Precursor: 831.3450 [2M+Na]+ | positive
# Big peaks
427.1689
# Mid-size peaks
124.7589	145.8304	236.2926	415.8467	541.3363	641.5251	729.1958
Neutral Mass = 404.1770
Formula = C21H28N2O4S
Instrument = Bruker timsTOF Pro 2
Collision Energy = 20 eV
Ccs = 280.8
